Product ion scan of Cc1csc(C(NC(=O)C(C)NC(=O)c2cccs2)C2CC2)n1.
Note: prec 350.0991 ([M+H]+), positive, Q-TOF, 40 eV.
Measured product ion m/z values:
154.0498 5
154.0329 3 C7H8NOS+
152.0534 100 C8H10NS+
150.0377 41 C8H8NS+
137.0299 27 C7H7NS+
119.0731 4
112.0219 4 C5H6NS+
110.9900 26 C5H3OS+
